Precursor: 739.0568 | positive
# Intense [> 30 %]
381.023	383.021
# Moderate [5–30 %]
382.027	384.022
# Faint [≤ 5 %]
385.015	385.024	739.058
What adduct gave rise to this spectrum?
[2M+Na]+
From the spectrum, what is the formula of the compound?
C13H15ClN4O2S2
Which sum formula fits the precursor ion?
C26H30Cl2N8NaO4S4+
Instrument:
Bruker timsTOF Pro 2
CE:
20 eV
Collision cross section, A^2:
256.6
